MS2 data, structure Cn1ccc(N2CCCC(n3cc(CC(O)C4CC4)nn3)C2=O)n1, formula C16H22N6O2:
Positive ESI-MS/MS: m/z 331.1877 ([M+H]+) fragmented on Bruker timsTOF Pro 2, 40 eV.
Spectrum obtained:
strong (>30%): 150.1034
medium (5-30%): 91.0547 108.0560 110.0717 124.0508 136.0873 178.0980
weak (<5%): 77.0395 106.0657 120.0812 124.0871 148.0874 160.0878 160.1131 164.0825 165.1140
CCS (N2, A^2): 185.0
